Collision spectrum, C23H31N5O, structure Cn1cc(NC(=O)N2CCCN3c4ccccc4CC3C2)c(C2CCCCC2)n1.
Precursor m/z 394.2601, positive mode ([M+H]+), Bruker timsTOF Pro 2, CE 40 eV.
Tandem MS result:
intense (above 30% of base peak): 206.129
moderate (5-30%): 124.051 / 189.140
faint (below 5%): 146.097 / 161.108
